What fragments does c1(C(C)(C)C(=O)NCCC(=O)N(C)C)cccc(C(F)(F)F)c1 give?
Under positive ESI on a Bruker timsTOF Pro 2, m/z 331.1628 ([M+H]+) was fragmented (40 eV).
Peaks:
100.076  55 (C5H10NO+);
159.043  324;
187.074  999 (C10H10F3+)
CCS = 175.1
